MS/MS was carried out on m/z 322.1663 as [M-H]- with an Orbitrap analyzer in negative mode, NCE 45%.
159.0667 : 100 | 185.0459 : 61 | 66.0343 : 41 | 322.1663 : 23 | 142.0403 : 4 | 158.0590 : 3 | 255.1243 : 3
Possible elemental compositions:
C13H21F4N5 (+0.8 ppm), C10H25N7O3S (-1.2 ppm), C18H21N5O (-3.2 ppm); 11 CHNOPSFCl formulas within 5 ppm
Composition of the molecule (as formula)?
C18H21N5O
Precursor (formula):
C18H20N5O-
Structure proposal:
CC(C)CC(C(=O)Nc1cccc(-c2ncn[nH]2)c1)n1cccc1
